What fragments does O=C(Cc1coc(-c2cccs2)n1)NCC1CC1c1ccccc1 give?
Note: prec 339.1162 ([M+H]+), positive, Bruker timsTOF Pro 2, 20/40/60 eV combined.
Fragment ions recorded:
mz:91.0554 int:75 C7H7+, mz:109.0117 int:37, mz:115.0556 int:10 C9H7+, mz:116.0630 int:19 C9H8+, mz:129.0709 int:15 C10H9+, mz:131.0867 int:100 C10H11+, mz:136.0226 int:10 C7H6NS+, mz:164.0175 int:17 C8H6NOS+, mz:192.0126 int:59 C9H6NO2S+, mz:209.0392 int:19, mz:221.0391 int:28, mz:339.1177 int:54 C19H19N2O2S+
Collision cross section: 184.0
